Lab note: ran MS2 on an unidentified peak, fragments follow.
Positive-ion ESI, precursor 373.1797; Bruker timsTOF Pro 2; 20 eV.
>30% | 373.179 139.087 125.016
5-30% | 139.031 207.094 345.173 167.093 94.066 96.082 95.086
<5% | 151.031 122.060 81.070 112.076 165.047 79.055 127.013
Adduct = [M+H]+
Formula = C20H25ClN4O
Groups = amide; benzene ring; aryl chloride
Smiles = O=C(NC(c1cccc(Cl)c1)C1CCCCC1)C1CCc2[nH]nnc2C1
Name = N-[(3-chlorophenyl)(cyclohexyl)methyl]-4,5,6,7-tetrahydro-1H-1,2,3-benzotriazole-5-carboxamide
